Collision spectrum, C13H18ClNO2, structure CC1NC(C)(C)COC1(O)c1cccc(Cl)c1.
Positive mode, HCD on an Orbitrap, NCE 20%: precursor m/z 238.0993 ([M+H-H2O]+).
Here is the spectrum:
HIGH, >30% | 238.100
MID, 5-30% | 167.050 166.042
LOW, <5% | 105.033 72.080 139.031 71.073 131.073
